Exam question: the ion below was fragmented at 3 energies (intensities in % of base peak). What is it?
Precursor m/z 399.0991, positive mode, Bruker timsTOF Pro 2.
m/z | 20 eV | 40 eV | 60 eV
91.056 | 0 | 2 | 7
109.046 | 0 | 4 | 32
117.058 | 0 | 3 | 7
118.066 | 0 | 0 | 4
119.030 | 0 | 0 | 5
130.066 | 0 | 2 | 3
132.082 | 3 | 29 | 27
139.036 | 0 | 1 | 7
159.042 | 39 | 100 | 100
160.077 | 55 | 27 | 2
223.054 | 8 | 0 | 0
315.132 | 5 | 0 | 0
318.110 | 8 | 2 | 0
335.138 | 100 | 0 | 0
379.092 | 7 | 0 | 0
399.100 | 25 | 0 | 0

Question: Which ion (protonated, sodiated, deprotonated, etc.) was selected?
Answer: [M+H]+
Question: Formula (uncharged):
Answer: C18H17F3N2O3S
Question: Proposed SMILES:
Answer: O=C1Cc2ccccc2N1CCNS(=O)(=O)Cc1cccc(C(F)(F)F)c1
Question: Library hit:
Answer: N-[2-(2-oxo-2,3-dihydro-1H-indol-1-yl)ethyl]-1-[3-(trifluoromethyl)phenyl]methanesulfonamide
